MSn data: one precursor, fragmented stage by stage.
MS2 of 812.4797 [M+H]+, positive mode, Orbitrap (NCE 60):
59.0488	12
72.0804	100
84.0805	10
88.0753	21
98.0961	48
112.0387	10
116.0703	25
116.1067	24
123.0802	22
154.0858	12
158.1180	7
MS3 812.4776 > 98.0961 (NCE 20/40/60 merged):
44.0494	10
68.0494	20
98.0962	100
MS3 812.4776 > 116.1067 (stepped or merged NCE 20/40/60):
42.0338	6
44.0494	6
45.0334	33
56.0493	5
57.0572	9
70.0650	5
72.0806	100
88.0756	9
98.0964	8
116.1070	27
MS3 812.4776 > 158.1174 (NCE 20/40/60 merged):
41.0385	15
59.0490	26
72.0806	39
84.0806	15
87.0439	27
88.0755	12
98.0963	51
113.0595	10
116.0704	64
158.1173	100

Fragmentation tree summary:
C43H66N5O10+ -(C37H54N4O10)-> C6H12N+
C43H66N5O10+ -(C37H52N4O9)-> C6H14NO+
C43H66N5O10+ -(C35H50N4O8)-> C8H16NO2+
{"formula": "C43H65N5O10", "class": "Carbohydrates and carbohydrate conjugates", "name": "Telithromycin", "smiles": "CCC1OC(=O)C(C)C(=O)C(C)C(OC2OC(C)CC(N(C)C)C2O)C(C)(OC)CC(C)C(=O)C(C)C2N(CCCCn3cnc(-c4cccnc4)c3)C(=O)OC12C"}
